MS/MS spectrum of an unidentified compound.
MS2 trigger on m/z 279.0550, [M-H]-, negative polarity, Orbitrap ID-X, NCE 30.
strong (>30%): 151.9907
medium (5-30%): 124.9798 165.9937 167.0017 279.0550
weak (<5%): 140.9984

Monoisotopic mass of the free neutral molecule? 280.0615. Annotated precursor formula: C13H12ClN2O3-. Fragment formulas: 167.0017 C7H4ClN2O-, 165.9937 C7H3ClN2O-, 151.9907 C7H3ClNO-. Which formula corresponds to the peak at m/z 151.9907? C7H3ClNO-. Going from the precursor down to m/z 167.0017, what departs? C6H8O2. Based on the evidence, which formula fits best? C13H13ClN2O3. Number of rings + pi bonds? 8. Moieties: carboxylic acid, benzene ring, piperidine, aryl chloride. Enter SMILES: O=C(O)C1CCN(c2noc3ccc(Cl)cc23)CC1. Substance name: 1-(5-chloro-1,2-benzoxazol-3-yl)piperidine-4-carboxylic acid.
